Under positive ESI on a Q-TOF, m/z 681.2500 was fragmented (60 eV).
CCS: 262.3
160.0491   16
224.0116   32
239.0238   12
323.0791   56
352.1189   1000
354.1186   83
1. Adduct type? [2M+Na]+
2. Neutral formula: C15H23NO5S
3. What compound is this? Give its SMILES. CCOc1ccc(OCC)c(S(=O)(=O)NCC2CCCO2)c1
